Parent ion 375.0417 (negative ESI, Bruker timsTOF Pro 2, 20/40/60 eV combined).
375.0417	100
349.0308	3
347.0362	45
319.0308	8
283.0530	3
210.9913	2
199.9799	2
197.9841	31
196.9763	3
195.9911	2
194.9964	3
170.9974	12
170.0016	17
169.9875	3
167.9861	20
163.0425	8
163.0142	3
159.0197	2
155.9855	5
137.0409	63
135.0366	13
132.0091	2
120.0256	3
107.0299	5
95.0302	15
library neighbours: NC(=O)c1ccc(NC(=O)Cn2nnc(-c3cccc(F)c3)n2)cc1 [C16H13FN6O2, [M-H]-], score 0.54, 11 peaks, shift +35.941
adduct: [M-H]-
candidate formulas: C15H10ClFN6O3 (+0.8 ppm), C13H12ClF3N6S (+1.3 ppm), C11H14ClF4N4O2P (+2.9 ppm), C21H13O5P (-2.9 ppm), C15H18ClO7P (+2.9 ppm); 190 CHNOPSFCl formulas within 10 ppm
formula: C15H10ClFN6O3
fragments: 167.9861 C7H3ClNO2-; 163.0425 C7H4FN4-; 95.0302 C6H4F-
smiles: O=C(Cn1nnc(-c2ccc(F)cc2)n1)Nc1ccc([N+](=O)[O-])cc1Cl
